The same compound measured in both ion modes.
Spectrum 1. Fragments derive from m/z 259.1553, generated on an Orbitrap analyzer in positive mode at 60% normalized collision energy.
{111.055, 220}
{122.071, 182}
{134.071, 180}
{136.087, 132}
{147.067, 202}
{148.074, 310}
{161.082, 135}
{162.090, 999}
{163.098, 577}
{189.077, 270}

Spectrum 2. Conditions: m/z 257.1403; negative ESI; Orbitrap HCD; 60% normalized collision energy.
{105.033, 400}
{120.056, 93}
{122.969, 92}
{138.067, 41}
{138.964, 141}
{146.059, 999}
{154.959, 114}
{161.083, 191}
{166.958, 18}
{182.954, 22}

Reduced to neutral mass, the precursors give 258.1480 from 259.1553 as [M+H]+, 258.1476 from 257.1403 as [M-H]-.
Identify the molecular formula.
C14H18N4O
Identify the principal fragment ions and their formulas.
from the [M+H]+ precursor, 189.077 C9H9N4O+, 163.098 C8H11N4+, 162.090 C8H10N4+, 148.074 C7H8N4+, 147.067 C7H7N4+
What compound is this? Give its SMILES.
Cc1nn(C)c2ncc(NC(=O)C3CC3(C)C)cc12
